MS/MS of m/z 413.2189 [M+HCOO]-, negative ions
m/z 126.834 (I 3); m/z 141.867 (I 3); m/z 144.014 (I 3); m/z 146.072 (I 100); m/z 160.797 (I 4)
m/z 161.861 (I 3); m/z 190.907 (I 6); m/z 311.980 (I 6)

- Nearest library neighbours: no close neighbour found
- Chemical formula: C21H28N4O2
- Candidate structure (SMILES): COC1CC(CNC(=O)c2ccc(CC(C)C)cc2)N(c2ccncn2)C1
- Instrument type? Bruker timsTOF Pro 2
- Which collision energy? 60 eV
- CCS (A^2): 223.1
